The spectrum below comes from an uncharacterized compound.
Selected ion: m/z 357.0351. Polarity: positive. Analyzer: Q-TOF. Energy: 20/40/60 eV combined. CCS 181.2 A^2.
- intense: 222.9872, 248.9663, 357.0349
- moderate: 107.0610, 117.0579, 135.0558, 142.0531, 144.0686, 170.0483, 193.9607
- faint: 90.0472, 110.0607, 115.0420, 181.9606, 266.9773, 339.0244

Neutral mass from [M+H]+: 357.0351 - 1.0073 = 356.0278 Da.
Allowing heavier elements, C16H13BrN4O fits at +1.5 ppm (RDBE 12).
Diagnostic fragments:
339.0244 C16H12BrN4+, loss of water (H2O)
248.9663 C10H6BrN2O+, loss of C6H8N2
222.9872 C9H8BrN2+, loss of C7H6N2O
170.0483 C10H6N2O+, loss of C6H8BrN2
144.0686 C9H8N2+, loss of C7H6BrN2O
142.0531 C9H6N2+, loss of C7H8BrN2O
135.0558 C7H7N2O+, loss of C9H7BrN2
107.0610 C6H7N2+, loss of C10H7BrN2O
Cleavage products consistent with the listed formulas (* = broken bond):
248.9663 *C(=O)c1cn(-c2ccc(Br)cc2)cn1
222.9872 *c1cn(-c2ccc(Br)cc2)cn1
170.0483 *C(=O)c1cn(-c2ccc(*)cc2)cn1
144.0686 *c1ccc(-n2cnc(*)c2)cc1
Confirmed: Cc1ccncc1NC(=O)c1cn(-c2ccc(Br)cc2)cn1 (C16H13BrN4O).
